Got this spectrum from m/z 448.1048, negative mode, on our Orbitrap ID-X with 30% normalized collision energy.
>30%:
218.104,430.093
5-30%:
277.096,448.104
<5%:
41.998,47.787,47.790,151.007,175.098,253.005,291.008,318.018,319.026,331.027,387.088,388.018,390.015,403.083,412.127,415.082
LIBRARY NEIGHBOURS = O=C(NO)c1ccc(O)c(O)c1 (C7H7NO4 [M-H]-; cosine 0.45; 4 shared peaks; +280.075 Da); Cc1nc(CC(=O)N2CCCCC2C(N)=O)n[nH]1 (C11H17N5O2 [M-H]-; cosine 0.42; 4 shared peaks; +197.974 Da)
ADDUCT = [M-H]-
CANDIDATE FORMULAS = C19H21Cl2N7O2 (-2.9 ppm), C14H17F2N7O8 (+3.1 ppm), C22H16FN5O5 (-3.3 ppm); 136 CHNOPSFCl formulas within 5 ppm
FORMULA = C19H21Cl2N7O2
PRECURSOR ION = C19H20Cl2N7O2-
FRAGMENTS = 430.093 C19H18Cl2N7O-; 415.082 C19H17Cl2N6O-
NEUTRAL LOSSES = H2O (water) to 430.093
RDBE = 12
NAME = JAK/HDAC-IN-1
SMILES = O=C(CCCCCn1cc(Nc2ncc(Cl)c(Nc3ccc(Cl)cc3)n2)cn1)NO
